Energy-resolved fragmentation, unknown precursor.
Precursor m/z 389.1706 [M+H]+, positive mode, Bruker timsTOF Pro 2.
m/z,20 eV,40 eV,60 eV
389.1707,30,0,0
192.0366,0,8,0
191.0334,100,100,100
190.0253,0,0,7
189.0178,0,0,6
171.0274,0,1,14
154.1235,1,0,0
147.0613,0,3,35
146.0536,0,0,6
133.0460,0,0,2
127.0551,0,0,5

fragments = 191.0334 C11H8FS+
formula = C21H25FN2O2S
smiles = O=C(CN1CCOC2CCCCC21)NC(c1ccc(F)cc1)c1cccs1
